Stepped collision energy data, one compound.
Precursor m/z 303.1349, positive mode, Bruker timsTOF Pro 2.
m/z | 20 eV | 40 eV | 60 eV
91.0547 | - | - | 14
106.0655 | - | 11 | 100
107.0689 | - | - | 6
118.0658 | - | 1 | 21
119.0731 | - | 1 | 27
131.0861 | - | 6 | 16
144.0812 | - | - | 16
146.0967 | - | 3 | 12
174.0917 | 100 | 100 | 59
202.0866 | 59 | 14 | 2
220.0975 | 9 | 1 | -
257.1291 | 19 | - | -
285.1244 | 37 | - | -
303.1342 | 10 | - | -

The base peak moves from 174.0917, C11H12NO+, at the lowest energy to 106.0655, C7H8N+, at the highest.
ADDUCT	[M+H]+
FRAGMENTS	285.1244 C16H17N2O3+, 257.1291 C15H17N2O2+, 202.0866 C12H12NO2+, 174.0917 C11H12NO+, 146.0967 C10H12N+, 144.0812 C10H10N+, 131.0861 C10H11+, 119.0731 C8H9N+
FORMULA	C16H18N2O4
SMILES	O=C(Cc1ccc(N2CCCC2=O)cc1)NC1(C(=O)O)CC1
